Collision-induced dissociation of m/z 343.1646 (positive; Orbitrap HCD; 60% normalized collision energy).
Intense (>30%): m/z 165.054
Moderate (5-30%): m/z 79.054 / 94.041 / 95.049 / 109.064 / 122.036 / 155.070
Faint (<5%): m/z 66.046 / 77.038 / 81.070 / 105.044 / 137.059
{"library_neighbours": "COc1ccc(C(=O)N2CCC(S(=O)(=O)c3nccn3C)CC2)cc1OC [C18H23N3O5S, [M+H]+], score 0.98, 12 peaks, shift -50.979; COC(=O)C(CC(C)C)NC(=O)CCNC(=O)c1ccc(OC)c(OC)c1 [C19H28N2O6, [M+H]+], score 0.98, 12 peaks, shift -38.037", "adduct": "[M+H]+", "formula": "C19H22N2O4", "smiles": "c1cc(OC)c(OC)cc1C(=O)NCC(=O)Nc1cc(C)cc(C)c1"}
